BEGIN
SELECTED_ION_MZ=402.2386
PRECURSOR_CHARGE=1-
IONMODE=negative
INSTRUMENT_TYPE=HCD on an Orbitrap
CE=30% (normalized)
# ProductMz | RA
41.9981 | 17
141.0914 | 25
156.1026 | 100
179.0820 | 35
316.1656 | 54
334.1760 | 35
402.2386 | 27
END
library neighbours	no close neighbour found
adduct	[M-H]-
formula	C22H33N3O4
diagnostic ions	41.9981 = cyanate
smiles	O=C(CCc1ccc(CNC(C(=O)OC2CCCC2)C2CCCCC2)cn1)NO
name	HDAC-IN-3
